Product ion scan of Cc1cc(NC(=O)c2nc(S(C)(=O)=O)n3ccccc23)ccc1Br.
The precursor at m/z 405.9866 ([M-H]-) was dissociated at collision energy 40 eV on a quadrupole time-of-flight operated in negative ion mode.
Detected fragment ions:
m/z             norm. int. [%]
63.961          2
78.919          11
78.986          8
117.045         100
183.976         3
208.970         5
328.006         3
